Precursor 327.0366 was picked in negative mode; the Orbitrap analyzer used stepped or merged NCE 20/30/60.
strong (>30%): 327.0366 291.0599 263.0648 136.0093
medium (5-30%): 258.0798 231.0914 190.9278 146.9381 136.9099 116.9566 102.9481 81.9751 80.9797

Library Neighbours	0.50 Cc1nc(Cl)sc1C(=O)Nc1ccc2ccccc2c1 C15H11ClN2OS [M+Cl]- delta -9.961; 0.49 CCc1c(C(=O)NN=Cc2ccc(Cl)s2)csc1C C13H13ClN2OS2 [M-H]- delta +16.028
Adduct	[M-H]-
Candidate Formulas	C17H13ClN2OS (+0.5 ppm), C10H4F4N8O (-1.7 ppm), C7H13F4N2O6P (-2.6 ppm), C8H14Cl2N6O4 (-4.5 ppm); 50 CHNOPSFCl formulas within 5 ppm
Formula	C17H13ClN2OS
Smiles	CC(=NNC(=O)c1cccc2ccccc12)c1ccc(Cl)s1
